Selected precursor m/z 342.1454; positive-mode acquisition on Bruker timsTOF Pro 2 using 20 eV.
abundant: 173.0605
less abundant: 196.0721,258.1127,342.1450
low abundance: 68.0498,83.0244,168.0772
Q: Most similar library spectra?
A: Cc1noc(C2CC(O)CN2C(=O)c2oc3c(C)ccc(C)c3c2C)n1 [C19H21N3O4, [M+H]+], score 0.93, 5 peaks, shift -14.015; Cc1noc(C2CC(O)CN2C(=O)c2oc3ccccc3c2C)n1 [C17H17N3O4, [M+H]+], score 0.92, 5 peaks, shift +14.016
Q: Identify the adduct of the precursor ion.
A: [M+H]+
Q: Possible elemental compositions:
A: C9H21FN7O4P (+1.3 ppm), C18H19N3O4 (+1.7 ppm), C11H16F5N7 (-1.8 ppm), C10H24ClN7O2S (-5.7 ppm); 54 CHNOPSFCl formulas within 10 ppm
Q: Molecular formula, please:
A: C18H19N3O4
Q: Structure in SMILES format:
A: Cc1noc(C2CC(O)CN2C(=O)c2oc3c(C)cccc3c2C)n1
